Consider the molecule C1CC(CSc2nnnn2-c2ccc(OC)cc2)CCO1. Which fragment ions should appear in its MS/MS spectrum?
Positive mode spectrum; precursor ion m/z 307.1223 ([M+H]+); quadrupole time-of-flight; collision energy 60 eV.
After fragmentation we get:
strong (>30%): 166.0198 148.0633 138.0248 133.0400 105.0450
medium (5-30%): 165.0125 150.0250 137.0172 123.0676 111.0136 95.0494 94.0653 81.0700 79.0546 79.0416 77.0388 69.0700
